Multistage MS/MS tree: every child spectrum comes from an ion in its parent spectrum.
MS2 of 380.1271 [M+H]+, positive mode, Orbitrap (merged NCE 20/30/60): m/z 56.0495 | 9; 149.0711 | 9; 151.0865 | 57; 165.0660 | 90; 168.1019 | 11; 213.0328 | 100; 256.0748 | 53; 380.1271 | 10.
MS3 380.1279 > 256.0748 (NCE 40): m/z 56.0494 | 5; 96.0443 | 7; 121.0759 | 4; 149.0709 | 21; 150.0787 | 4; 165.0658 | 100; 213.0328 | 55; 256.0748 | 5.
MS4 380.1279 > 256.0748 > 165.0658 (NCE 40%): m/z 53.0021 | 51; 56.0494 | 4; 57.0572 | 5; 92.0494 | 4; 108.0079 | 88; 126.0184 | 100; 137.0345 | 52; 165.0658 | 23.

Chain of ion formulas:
C17H22N3O5S+ -(C7H8O2)-> C10H14N3O3S+
Proposed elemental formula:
C17H21N3O5S
Elucidated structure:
COc1ccccc1OCCNS(=O)(=O)c1cc2n(c1)CCCNC2=O
